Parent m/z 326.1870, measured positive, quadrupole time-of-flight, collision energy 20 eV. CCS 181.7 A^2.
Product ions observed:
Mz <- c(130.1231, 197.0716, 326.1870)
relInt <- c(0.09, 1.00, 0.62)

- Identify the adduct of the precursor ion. [M+H]+
- Formula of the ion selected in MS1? C19H24N3O2+
- What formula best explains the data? C19H23N3O2
- Compute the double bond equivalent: 10
- Functional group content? urea; benzene ring; pyridine; morpholine
- Tentative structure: C1N(C(=O)Nc2cccnc2-c2ccccc2)CC(C)OC1(C)C
